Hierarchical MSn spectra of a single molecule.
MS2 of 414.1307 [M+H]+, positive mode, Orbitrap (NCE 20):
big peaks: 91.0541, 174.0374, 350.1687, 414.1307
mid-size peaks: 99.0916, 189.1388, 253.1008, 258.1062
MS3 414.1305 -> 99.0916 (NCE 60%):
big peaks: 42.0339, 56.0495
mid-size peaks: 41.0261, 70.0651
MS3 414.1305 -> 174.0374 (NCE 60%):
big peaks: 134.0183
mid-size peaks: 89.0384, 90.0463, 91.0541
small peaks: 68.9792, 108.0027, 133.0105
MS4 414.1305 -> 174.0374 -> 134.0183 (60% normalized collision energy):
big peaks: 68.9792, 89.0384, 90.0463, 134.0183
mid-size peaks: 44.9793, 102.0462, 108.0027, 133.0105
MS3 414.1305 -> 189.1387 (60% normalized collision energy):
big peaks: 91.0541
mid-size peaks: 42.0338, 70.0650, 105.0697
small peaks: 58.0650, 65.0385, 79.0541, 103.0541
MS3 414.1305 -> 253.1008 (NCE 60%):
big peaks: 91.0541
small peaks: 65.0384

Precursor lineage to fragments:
C21H24N3O2S2+ -(C16H13NO2S2)-> C5H11N2+
C21H24N3O2S2+ -(C11H16N2O2S)-> C10H8NS+ -(C2H2N)-> C8H6S+
C21H24N3O2S2+ -(C9H7NS)-> C12H17N2O2S+
MolecularFormula: C21H23N3O2S2
Structure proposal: O=S(=O)(Cc1ccccc1)N1CCN(Cc2nc(-c3ccccc3)cs2)CC1
